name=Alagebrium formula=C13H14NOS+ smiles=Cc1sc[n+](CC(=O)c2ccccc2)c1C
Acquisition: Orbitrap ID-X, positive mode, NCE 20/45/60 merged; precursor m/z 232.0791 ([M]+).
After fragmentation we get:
ABUNDANT [30-100%]: 91.054 232.079
LESS ABUNDANT [5-30%]: 68.049 105.033 119.049 127.045
LOW ABUNDANCE [0-5%]: 65.038 86.018 114.037
